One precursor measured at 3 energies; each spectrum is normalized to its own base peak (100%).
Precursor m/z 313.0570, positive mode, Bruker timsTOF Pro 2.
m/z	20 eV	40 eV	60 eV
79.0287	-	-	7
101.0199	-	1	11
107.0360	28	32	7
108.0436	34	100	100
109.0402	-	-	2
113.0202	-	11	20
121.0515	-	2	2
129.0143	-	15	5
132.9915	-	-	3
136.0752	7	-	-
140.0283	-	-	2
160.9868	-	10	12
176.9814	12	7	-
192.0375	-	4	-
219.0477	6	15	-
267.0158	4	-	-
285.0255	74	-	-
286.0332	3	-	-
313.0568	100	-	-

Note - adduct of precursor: [M+H]+
Formula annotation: C12H10F2N4O2S
Compound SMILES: CCn1ncc(C#N)c1NS(=O)(=O)c1c(F)cccc1F
